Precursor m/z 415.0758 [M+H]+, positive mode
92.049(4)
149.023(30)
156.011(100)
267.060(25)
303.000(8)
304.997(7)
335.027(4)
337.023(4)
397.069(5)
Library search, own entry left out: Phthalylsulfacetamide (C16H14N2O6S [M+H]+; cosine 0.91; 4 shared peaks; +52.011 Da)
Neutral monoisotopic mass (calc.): 414.0686
Formulas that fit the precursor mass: C20H15FN2O5S (-0.1 ppm), C9H19F4N6O2PS2 (+0.1 ppm), C15H14Cl2F2N8 (-0.3 ppm), C13H12F2N8O4S (+3.6 ppm), C23H14F4OS (-3.9 ppm); 144 CHNOPSFCl formulas within 5 ppm
Identify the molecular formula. C20H15FN2O5S
Formula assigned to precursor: C20H16FN2O5S+
What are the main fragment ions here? 156.011 C6H6NO2S+, 149.023 C8H5O3+, 92.049 C6H6N+
Substructures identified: carboxylic acid, amide, aniline nitrogen, sulfonamide, benzene ring, aryl fluoride
Translate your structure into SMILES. c1cc(S(=O)(=O)Nc2ccc(F)cc2)ccc1NC(=O)c1ccccc1C(=O)O
MS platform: Orbitrap ID-X
Which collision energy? stepped or merged NCE 15/20
